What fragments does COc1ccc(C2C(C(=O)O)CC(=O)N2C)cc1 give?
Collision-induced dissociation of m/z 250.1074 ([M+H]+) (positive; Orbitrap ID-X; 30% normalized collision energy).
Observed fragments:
147.080=1.00 [C10H11O+]  173.060=0.26 [C11H9O2+]  206.118=0.23 [C12H16NO2+]  204.102=0.23 [C12H14NO2+]  145.065=0.16 [C10H9O+]  58.029=0.16 [C2H4NO+]  175.075=0.16 [C11H11O2+]  232.097=0.14 [C13H14NO3+]
